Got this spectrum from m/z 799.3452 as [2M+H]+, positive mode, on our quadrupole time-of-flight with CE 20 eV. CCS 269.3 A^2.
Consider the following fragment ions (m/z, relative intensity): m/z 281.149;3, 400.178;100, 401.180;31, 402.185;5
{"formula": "C23H21N5O2", "precursor_ion": "C46H43N10O4+", "fragments": "400.178 C23H22N5O2+"}
